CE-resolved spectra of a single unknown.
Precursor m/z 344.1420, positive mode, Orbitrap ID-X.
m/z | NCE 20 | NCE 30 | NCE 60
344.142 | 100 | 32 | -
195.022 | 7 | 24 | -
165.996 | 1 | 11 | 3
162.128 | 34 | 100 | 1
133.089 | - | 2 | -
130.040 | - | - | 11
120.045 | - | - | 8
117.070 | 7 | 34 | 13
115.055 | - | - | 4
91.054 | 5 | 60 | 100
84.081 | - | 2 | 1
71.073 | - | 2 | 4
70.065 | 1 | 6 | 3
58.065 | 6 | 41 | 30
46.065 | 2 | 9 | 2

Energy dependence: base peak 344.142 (C18H22N3O2S+) at low CE -> 91.054 (C7H7+) at high CE.
Which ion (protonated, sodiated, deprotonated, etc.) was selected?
[M+H]+
Fragmentation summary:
195.022 C8H7N2O2S+; 165.996 C7H4NO2S+; 162.128 C11H16N+; 117.070 C9H9+; 91.054 C7H7+; 58.065 C3H8N+
Neutral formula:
C18H21N3O2S
Give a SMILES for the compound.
CN(C)CC(Cc1ccccc1)NS(=O)(=O)c1ccc(C#N)cc1
